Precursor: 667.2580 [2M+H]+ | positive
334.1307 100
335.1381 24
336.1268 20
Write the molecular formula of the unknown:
C17H20ClN3O2
Instrument:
Bruker timsTOF Pro 2
CE:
40 eV
CCS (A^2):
242.8
